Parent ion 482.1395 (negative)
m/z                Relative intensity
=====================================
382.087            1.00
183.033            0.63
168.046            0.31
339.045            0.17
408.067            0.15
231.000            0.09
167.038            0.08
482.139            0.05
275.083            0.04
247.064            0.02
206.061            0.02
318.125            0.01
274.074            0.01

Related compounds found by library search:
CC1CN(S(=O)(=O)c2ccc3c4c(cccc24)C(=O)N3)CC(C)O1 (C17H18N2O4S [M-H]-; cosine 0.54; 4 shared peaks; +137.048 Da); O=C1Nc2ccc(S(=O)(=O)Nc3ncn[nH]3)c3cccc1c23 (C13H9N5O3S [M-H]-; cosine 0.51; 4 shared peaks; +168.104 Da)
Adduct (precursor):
[M-H]-
Candidate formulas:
C24H25N3O6S (+0.8 ppm), C13H25ClF3N7O7 (+2.4 ppm), C32H22ClN3 (-7.1 ppm), C20H24ClF2N7OS (+10.0 ppm); 330 CHNOPSFCl formulas within 10 ppm
From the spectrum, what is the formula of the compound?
C24H25N3O6S
Interpreted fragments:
408.067 C20H14N3O5S-, 382.087 C19H16N3O4S-, 339.045 C17H11N2O4S-, 168.046 C11H6NO-
What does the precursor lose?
C5H8O2 (a Boc group, as isobutene + CO2) to 382.087
Unsaturation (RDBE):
14
Putative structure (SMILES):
CC(C)(C)OC(=O)NCCOc1cccc(NS(=O)(=O)c2ccc3c4c(cccc24)C(=O)N3)c1
Instrument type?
Bruker timsTOF Pro 2
Which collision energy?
40 eV
CCS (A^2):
212.6
